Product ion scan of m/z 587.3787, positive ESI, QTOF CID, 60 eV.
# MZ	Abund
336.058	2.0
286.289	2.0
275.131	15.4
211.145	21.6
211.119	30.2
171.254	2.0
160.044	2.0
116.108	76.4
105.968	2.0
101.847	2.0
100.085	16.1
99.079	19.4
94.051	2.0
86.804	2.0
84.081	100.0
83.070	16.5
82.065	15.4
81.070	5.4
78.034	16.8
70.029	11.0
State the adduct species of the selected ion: [2M+H]+. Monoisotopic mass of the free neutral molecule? 293.1852. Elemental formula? C14H23N5O2. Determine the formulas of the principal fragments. 211.119 C9H15N4O2+; 116.108 C6H14NO+; 99.079 C6H11O+; 84.081 C5H10N+; 82.065 C5H8N+; 81.070 C6H9+; 78.034 C5H4N+; 70.029 C3H4NO+. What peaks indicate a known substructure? 84.081 = tetrahydropyridinium (piperidine type). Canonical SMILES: CC(NC(=O)c1cn(C2CCNCC2)nn1)C1CCCO1.
